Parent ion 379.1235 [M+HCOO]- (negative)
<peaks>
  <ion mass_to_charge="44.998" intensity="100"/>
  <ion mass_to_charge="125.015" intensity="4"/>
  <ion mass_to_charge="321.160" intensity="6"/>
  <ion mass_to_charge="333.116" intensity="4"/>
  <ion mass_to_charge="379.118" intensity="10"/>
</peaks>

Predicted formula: C18H20ClFN2O. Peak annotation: 333.116 C18H19ClFN2O-. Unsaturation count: 9. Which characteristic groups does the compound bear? amide; tertiary amine; benzene ring; aryl fluoride; aryl chloride. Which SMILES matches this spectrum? C(CNC(=O)Cc1ccc(Cl)cc1)(c1ccc(F)cc1)N(C)C. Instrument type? Orbitrap ID-X. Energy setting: NCE 20%.
